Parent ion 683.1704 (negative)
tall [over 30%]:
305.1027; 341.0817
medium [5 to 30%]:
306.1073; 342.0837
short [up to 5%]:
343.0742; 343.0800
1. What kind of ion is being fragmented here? [2M-H]-
2. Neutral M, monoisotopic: 342.0884
3. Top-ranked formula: C17H15ClN4O2
4. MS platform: Bruker timsTOF Pro 2
5. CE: 40 eV
6. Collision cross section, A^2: 255.6
